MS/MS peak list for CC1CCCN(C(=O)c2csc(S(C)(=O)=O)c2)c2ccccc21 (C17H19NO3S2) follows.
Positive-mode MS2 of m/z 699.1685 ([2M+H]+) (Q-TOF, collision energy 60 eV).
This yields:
<pre>
- 146.0607   0.073 C9H8NO+
- 160.0781   0.027
- 160.1128   0.024 C11H14N+
- 188.1063   0.026 C12H14NO+
- 188.9683   0.253 C6H5O3S2+
- 350.0892   1.000 C17H20NO3S2+
</pre>
